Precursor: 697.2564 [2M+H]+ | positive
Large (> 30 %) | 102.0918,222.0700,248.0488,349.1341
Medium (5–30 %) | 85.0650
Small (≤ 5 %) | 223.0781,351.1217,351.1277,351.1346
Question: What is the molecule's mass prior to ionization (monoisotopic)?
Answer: 348.1256
Question: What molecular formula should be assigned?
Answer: C16H20N4O3S
Question: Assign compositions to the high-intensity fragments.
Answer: 248.0488 C11H10N3O2S+, 222.0700 C10H12N3OS+, 102.0918 C5H12NO+, 85.0650 C5H9O+
Question: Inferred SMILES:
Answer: COc1cccc(Cc2nnc(NC(=O)NCC3CCCO3)s2)c1
Question: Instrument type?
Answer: Bruker timsTOF Pro 2
Question: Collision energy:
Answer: 20/40/60 eV combined
Question: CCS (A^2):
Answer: 272.3
